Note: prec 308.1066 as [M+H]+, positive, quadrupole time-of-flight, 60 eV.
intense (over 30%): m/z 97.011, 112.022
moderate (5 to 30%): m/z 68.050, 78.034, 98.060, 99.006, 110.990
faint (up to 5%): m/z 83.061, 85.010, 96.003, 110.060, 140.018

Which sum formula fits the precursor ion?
C14H18N3O3S+
The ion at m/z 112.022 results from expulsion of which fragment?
C9H12N2O3
Empirical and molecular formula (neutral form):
C14H17N3O3S
Groups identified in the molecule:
amide; thiophene
Please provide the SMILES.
CC(=O)NCc1ccc(C(=O)NCc2c(C)noc2C)s1
